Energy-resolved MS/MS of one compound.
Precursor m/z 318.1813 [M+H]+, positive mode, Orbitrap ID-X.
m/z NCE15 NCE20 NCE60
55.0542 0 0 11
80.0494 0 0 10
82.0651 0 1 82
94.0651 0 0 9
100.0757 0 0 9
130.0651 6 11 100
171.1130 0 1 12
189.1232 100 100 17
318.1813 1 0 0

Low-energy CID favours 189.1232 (C8H17N2O3+), whereas high-energy CID favours 130.0651 (C9H8N+).
fragments: 189.1232 C8H17N2O3+; 171.1130 C8H15N2O2+; 130.0651 C9H8N+; 82.0651 C5H8N+; 80.0494 C5H6N+; 55.0542 C4H7+
formula: C17H23N3O3
smiles: COCC(=O)NC1CC(CO)N(Cc2c[nH]c3ccccc23)C1
